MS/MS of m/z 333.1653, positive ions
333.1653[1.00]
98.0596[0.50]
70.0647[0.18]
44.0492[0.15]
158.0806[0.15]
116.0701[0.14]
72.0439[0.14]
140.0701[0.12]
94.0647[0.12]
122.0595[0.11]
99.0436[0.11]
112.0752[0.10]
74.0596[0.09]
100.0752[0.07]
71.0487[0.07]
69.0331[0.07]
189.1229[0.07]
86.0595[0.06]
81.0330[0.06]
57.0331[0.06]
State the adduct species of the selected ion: [M+H]+
State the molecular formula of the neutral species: C14H24N2O7
DBE: 4
Anyone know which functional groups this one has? ketone; alcohol; secondary amine
SMILES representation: CNC1C(O)C(NC)C2OC3(O)C(=O)CC(C)OC3OC2C1O
Exam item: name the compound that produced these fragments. Spectinomycin
Genus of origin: Streptomyces
MS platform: Orbitrap ID-X
Which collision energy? merged NCE 20/45/60
